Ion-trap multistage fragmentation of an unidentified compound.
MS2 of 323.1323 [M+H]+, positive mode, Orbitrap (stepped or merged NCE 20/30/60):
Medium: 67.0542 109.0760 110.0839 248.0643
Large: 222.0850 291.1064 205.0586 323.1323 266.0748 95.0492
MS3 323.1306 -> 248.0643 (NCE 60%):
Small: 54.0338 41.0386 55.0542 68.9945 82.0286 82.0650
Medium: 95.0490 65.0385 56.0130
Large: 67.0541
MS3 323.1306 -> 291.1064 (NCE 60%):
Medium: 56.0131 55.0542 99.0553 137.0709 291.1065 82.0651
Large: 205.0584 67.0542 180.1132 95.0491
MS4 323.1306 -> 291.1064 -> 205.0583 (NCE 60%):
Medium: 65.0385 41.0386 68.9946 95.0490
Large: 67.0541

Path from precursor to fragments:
C12H18F3N4O3+ -(C3H9NO)-> C9H9F3N3O2+
C12H18F3N4O3+ -(CH4O)-> C11H14F3N4O2+ -(C3H6N2O)-> C8H8F3N2O+
1. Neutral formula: C12H17F3N4O3
2. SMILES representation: COCCNC(=O)N1CCC(c2nnc(C(F)(F)F)o2)CC1
